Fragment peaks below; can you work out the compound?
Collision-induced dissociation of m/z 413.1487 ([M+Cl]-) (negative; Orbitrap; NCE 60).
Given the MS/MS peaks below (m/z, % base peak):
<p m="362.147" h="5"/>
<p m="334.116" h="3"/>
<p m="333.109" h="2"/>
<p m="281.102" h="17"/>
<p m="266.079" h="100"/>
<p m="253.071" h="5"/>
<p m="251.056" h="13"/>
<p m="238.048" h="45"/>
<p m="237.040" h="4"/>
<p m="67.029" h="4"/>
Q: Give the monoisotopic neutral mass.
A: 378.1804
Q: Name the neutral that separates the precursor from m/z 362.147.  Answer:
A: CH4Cl
Q: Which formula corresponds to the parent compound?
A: C20H22N6O2
Q: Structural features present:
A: amide, methoxy, benzene ring, indole, pyrazole
Q: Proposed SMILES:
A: CCn1nccc1C(=O)Nc1cc(-c2cc3c(OC)cccc3n2CC)[nH]n1
Q: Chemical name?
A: 1-ethyl-N-[3-(1-ethyl-4-methoxy-1H-indol-2-yl)-1H-pyrazol-5-yl]-1H-pyrazole-5-carboxamide
